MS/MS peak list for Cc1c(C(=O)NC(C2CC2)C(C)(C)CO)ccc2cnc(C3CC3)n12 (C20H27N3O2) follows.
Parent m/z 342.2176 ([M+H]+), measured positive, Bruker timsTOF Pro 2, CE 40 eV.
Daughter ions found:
strong (>30%): 342.2185 216.1136 199.0872
medium (5-30%): 174.1145 173.1077 172.0966 171.0925 157.0768 156.0694 149.0720 106.0661
weak (<5%): 214.0984 201.0994 183.0560 133.0532 121.0776
Ion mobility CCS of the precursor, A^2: 189.2
